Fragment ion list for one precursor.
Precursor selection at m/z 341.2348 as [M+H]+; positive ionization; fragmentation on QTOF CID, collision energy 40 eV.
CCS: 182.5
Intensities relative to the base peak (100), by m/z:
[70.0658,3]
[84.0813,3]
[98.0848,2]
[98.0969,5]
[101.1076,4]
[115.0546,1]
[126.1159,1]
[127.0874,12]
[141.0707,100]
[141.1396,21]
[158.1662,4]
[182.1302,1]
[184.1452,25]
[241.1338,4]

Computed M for [M+H]+: 341.2348 - 1.0073 = 340.2275
Entry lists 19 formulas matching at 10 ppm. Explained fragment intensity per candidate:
C17H29FN4O2 +0.2 ppm, 43%
C20H28N4O +3.6 ppm, 100%
C10H26F2N10O +4.7 ppm, 96%
C17H32N4OS -6.3 ppm, 43%
Most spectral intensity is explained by C20H28N4O; it sits at +3.6 ppm with RDBE 9.
Key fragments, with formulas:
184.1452 C9H18N3O+, loss of C11H11N
141.1396 C8H17N2+, loss of C12H12N2O
141.0707 C11H9+, loss of C9H20N4O
127.0874 C6H11N2O+, loss of C14H18N2
98.0969 C6H12N+, loss of C14H17N3O
For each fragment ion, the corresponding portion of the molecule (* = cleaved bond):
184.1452 *C(=O)NC(C)CN1CCN(C)CC1
141.1396 *C(C)CN1CCN(C)CC1
141.0707 *Cc1cccc2ccccc12
Compound: 3-[1-(4-methylpiperazin-1-yl)propan-2-yl]-1-[(naphthalen-1-yl)methyl]urea. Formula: C20H28N4O. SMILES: c12ccccc1c(CNC(=O)NC(C)CN1CCN(C)CC1)ccc2.
